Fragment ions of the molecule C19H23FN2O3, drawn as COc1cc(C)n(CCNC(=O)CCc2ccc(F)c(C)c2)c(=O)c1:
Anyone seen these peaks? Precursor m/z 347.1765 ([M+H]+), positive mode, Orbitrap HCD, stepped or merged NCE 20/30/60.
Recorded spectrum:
minor [up to 5%]: 44.049 [C2H6N+]
intermediate [5 to 30%]: 140.070 [C7H10NO2+] / 164.087 [C10H11FN+] / 166.086 [C9H12NO2+] / 183.113 [C9H15N2O2+] / 347.176 [C19H24FN2O3+]
dominant [over 30%]: 123.060 [C8H8F+] / 208.113 [C12H15FNO+]
